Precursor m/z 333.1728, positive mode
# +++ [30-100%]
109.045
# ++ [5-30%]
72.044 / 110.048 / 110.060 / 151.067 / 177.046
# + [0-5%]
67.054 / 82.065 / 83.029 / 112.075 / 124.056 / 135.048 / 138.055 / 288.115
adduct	[M+H]+
formula	C17H21FN4O2
precursor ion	C17H22FN4O2+
fragments	151.067 C8H8FN2+, 109.045 C7H6F+, 72.044 C3H6NO+
smiles	CN(C)C(=O)N1CCC(c2nc(Cc3ccc(F)cc3)no2)CC1
instrument	Bruker timsTOF Pro 2
collision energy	40 eV
ccs	172.2
